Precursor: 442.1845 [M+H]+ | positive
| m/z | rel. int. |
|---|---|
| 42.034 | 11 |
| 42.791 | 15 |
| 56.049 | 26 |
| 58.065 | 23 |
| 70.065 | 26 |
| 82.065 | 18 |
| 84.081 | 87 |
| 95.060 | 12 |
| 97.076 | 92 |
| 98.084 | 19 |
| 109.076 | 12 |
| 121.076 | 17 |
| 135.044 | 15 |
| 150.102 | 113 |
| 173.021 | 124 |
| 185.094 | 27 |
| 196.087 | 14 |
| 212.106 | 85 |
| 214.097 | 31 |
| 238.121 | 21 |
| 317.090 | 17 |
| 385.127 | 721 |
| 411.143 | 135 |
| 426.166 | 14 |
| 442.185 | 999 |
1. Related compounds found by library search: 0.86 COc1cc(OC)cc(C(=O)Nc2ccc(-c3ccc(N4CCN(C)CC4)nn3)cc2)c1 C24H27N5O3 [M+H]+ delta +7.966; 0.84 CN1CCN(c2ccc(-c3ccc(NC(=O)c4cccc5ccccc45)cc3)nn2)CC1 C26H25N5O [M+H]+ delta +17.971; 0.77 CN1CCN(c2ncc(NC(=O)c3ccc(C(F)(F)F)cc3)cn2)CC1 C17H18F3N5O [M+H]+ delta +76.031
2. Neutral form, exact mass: 441.1776
3. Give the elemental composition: C23H22F3N5O
4. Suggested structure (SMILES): CN1CCN(c2ccc(-c3cccc(NC(=O)c4ccc(C(F)(F)F)cc4)c3)nn2)CC1
5. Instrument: Orbitrap ID-X
6. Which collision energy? merged NCE 20/45/60
